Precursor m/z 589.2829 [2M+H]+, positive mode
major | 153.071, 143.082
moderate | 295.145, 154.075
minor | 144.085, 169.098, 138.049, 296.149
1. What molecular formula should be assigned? C15H19FN2O3
2. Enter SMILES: CN1CC(C(=O)NC(C)c2cc(F)ccc2OC)CC1=O
3. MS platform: Bruker timsTOF Pro 2
4. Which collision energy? 40 eV
5. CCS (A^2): 228.1
